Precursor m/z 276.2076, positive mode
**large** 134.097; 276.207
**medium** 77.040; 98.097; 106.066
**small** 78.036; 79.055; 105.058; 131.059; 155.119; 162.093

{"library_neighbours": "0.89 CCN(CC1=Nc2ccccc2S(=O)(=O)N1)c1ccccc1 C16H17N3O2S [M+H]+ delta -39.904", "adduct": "[M+H]+", "candidate_formulas": "C16H25N3O (+2.0 ppm), C13H26FN3O2 (-2.1 ppm), C15H30ClNO (-4.6 ppm); 5 CHNOPSFCl formulas within 10 ppm", "formula": "C16H25N3O", "fragments": "155.119 C8H15N2O+, 134.097 C9H12N+, 106.066 C7H8N+, 98.097 C6H12N+, 79.055 C6H7+, 77.040 C6H5+", "diagnostic_ions": "77.040 = phenyl", "smiles": "CCN(CC(=O)NC1CCCN(C)C1)c1ccccc1", "instrument": "Bruker timsTOF Pro 2", "collision_energy": "20/40/60 eV combined", "ccs": "167.0"}
